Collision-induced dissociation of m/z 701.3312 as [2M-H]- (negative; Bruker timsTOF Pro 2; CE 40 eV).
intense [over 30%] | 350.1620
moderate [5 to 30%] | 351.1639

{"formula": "C19H21N5O2", "precursor_ion": "C38H41N10O4-"}
